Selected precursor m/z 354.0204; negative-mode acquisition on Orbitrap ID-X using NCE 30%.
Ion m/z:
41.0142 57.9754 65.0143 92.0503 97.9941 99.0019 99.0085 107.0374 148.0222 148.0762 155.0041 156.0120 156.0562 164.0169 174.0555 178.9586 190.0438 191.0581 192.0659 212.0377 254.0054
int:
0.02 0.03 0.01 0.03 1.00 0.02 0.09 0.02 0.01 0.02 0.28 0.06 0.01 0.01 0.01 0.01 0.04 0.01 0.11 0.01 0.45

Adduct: [M-H]-. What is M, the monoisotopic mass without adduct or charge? 355.0297. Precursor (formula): C13H12N3O5S2-. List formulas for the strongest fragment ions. 254.0054 C9H8N3O2S2-; 192.0659 C10H10NO3-; 156.0120 C6H6NO2S-; 155.0041 C6H5NO2S-; 99.0085 C4H3O3-; 97.9941 C3H2N2S-. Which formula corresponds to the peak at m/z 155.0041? C6H5NO2S-. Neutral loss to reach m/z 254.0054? C4H4O3. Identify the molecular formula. C13H13N3O5S2. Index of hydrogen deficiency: 9. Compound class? Benzene and substituted derivatives / Benzenesulfonamides. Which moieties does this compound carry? carboxylic acid; amide; aniline nitrogen; sulfonamide; benzene ring; thiazole. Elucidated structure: O=C(O)CCC(=O)Nc1ccc(S(=O)(=O)Nc2nccs2)cc1. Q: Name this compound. succinylsulfathiazole.
